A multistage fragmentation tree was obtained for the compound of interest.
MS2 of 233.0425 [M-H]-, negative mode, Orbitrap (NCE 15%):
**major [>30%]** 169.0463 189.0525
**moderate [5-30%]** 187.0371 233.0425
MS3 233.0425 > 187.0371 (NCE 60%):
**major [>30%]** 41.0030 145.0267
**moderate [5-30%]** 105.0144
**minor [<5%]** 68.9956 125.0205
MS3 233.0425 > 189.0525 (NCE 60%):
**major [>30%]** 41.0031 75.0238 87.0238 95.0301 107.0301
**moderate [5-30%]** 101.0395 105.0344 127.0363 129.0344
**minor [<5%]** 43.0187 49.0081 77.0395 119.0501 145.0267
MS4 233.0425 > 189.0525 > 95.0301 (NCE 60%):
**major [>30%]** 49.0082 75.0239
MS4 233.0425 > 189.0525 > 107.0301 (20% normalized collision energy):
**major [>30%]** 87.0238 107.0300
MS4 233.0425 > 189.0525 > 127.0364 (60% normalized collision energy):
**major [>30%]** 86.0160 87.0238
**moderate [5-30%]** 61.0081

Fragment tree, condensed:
C10H8F3O3- -(CH2O2)-> C9H6F3O-
C10H8F3O3- -(CO2)-> C9H8F3O- -(C2H4F2O)-> C7H4F-
C10H8F3O3- -(CO2)-> C9H8F3O- -(C2H3FO)-> C7H5F2-
Write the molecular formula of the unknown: C10H9F3O3. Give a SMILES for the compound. CC(O)(C(=O)O)c1cccc(C(F)(F)F)c1. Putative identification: 2-hydroxy-2-[3-(trifluoromethyl)phenyl]propanoic acid.
